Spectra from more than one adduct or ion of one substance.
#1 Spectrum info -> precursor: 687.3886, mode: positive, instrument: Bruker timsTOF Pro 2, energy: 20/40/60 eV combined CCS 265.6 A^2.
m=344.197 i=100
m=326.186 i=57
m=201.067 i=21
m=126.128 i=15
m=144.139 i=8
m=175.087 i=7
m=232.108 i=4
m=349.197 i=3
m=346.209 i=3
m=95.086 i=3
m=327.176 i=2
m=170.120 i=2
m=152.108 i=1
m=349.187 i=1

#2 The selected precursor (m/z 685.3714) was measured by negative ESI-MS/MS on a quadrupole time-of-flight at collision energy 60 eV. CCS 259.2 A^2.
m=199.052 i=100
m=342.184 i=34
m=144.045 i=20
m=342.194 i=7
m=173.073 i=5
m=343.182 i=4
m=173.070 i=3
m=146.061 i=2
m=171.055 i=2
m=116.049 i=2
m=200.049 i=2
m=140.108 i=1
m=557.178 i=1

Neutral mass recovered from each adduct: 343.1907 from 687.3886 as [2M+H]+, 343.1893 from 685.3714 as [2M-H]-.
{"formula": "C19H25N3O3", "fragments": "from the [2M-H]- precursor, 342.184 C19H24N3O3-, 199.052 C11H7N2O2-, 173.073 C10H9N2O-, 144.045 C9H6NO-", "smiles": "CN(CC1CCCCC1O)C(=O)NCc1cc(=O)[nH]c2ccccc12", "name": "3-[(2-hydroxycyclohexyl)methyl]-3-methyl-1-[(2-oxo-1,2-dihydroquinolin-4-yl)methyl]urea"}
